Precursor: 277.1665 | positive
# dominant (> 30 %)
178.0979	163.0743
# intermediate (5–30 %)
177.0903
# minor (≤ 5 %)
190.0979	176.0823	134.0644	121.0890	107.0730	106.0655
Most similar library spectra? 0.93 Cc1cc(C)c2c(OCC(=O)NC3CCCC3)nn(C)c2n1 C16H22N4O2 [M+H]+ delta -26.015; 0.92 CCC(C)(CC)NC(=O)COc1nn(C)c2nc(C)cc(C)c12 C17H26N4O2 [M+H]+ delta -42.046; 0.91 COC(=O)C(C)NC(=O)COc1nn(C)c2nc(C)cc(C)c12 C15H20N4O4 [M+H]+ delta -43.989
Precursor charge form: [M+H]+
Mass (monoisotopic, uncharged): 276.1586
Possible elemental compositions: C14H20N4O2 (+2.2 ppm), C12H25N2O3P (-3.8 ppm), C9H20F4N4O (+6.9 ppm), C13H24O6 (+7.0 ppm); 8 CHNOPSFCl formulas within 10 ppm
From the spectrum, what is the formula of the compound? C14H20N4O2
What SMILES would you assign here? Cc1cc(C)c2c(OCC(=O)NC(C)C)nn(C)c2n1
Compound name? N-(propan-2-yl)-2-({1,4,6-trimethyl-1H-pyrazolo[3,4-b]pyridin-3-yl}oxy)acetamide
Instrument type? Bruker timsTOF Pro 2
Collision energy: 40 eV
CCS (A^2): 168.8
